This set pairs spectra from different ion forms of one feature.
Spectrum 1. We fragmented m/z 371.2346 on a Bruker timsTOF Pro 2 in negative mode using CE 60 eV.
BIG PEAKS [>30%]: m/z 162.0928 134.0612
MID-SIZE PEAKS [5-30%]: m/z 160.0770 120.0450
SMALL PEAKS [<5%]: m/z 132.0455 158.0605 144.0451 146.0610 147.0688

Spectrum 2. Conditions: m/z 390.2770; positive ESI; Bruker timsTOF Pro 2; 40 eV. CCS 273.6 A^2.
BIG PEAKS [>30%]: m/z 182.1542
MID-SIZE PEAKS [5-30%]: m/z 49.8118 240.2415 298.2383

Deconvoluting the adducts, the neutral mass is 372.2419 from 371.2346 as [M-H]-, 372.2432 from 390.2770 as [M+NH4]+.
{"formula": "C22H32N2O3", "fragments": "from the [M+NH4]+ precursor, 182.1542 C11H20NO+", "smiles": "CC1CCN(C(=O)C2CCC(NC(=O)C(C)(C)C)CC2)c2c(O)cccc21"}
